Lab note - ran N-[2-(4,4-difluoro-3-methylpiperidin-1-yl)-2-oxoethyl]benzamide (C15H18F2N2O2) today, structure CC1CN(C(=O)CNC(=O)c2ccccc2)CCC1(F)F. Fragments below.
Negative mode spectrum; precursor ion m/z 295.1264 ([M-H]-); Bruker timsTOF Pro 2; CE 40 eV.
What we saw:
> 30 %:
116.051 [C8H6N-] 160.040 [C9H6NO2-]
5–30 %:
94.066 [C6H8N-] 109.041 [C5H5N2O-] 120.045 [C7H6NO-] 122.062 143.059 [C9H7N2-]
≤ 5 %:
102.033 [C7H4N-] 104.051 [C7H6N-] 105.034 [C7H5O-] 134.062 147.083
Ion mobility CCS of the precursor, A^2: 163.8
